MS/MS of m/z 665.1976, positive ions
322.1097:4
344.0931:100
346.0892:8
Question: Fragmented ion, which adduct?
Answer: [2M+Na]+
Question: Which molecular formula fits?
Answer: C16H19NO4S
Question: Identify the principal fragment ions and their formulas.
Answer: 344.0931 C16H19NNaO4S+
Question: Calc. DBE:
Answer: 8
Question: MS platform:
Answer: Bruker timsTOF Pro 2
Question: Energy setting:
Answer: 20 eV
Question: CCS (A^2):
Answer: 257.1
